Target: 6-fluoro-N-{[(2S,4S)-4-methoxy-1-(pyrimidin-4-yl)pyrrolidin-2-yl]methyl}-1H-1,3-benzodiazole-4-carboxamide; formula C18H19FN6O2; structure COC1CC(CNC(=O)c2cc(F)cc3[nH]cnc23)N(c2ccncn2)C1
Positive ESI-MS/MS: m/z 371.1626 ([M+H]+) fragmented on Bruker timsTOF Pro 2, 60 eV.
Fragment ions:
above 30% of base peak: [120.057,135.036 [C7H4FN2+],160.088,163.031 [C8H4FN2O+]]
5-30%: [79.029 [C4H3N2+],82.065 [C5H8N+],108.025,108.056,132.059,152.083,192.113 [C10H14N3O+]]
below 5%: [80.050 [C5H6N+],96.057,133.077,134.072 [C7H8N3+],137.058]
